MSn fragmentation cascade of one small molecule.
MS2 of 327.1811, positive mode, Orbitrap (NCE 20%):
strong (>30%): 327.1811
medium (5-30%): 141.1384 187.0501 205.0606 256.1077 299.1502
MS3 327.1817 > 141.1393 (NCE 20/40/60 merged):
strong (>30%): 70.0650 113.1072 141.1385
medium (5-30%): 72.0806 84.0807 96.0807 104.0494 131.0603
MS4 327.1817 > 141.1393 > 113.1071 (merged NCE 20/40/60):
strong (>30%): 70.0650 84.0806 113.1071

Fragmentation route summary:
C18H23N4O2+ -(C10H6N2O2)-> C8H17N2+ -(C2H4)-> C6H13N2+
1. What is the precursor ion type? [M+H]+
2. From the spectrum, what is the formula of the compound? C18H22N4O2
3. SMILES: C1CCCN1C1CCN(C(=O)c2c[nH]c3nc(C)ccc3c2=O)C1
